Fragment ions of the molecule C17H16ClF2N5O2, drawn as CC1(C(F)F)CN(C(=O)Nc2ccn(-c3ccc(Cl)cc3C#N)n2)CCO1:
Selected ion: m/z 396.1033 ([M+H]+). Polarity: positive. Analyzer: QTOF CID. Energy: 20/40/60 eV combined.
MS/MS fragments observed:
strong (>30%): 396.1041 [C17H17ClF2N5O2+] 245.0228 [C11H6ClN4O+] 178.0682 [C7H10F2NO2+]
medium (5-30%): 152.0886 [C6H12F2NO+] 70.0293 [C3H4NO+]
weak (<5%): 158.0622 [C7H9FNO2+] 134.0786 [C6H10F2N+] 74.0043
CCS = 189.6
